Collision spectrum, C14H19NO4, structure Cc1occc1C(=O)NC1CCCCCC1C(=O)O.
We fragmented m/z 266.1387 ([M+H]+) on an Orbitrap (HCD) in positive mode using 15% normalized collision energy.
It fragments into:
  109.028|14 C6H5O2+
  123.080|30 C8H11O+
  140.107|8 C8H14NO+
  248.128|100 C14H18NO3+
  266.139|24 C14H20NO4+
